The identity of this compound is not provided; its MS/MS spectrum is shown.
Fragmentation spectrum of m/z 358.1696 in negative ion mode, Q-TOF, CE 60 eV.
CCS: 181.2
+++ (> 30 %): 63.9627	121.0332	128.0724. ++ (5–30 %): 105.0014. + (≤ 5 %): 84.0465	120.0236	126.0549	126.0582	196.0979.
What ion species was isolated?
[M-H]-
What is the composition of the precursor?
C17H28NO5S-
Q: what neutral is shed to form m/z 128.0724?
C11H18O3S
Empirical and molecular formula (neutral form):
C17H29NO5S
Count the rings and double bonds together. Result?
4
Top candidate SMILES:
C1CCCCC1S(=O)(=O)C(C(=O)N1CCC(C)(C(=O)O)C1)C(C)C
